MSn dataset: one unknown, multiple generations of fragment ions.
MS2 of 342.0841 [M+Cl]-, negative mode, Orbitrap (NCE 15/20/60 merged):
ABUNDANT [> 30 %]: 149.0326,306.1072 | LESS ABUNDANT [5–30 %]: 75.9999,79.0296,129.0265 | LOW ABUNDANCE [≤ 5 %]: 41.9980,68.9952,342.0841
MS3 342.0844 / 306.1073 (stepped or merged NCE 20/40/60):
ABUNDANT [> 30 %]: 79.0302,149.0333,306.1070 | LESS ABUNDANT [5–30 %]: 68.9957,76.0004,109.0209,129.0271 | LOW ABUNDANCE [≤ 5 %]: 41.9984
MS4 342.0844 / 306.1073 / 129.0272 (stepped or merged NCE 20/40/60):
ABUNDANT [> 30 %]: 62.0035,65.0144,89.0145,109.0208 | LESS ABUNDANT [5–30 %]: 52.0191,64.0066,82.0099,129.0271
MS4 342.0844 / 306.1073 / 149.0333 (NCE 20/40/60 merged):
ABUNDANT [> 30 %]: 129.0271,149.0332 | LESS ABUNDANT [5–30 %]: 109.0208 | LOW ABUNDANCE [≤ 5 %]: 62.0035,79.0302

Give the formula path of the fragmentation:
C12H16ClF3N3O3-, minus ClH gives C12H15F3N3O3-, minus C7H12FNO3 gives C5H3F2N2-
C12H16ClF3N3O3-, minus ClH gives C12H15F3N3O3-, minus C7H11NO3 gives C5H4F3N2-
{"formula": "C12H16F3N3O3", "smiles": "Cc1c(C(=O)NC2(CCO)CCOC2)n[nH]c1C(F)(F)F"}
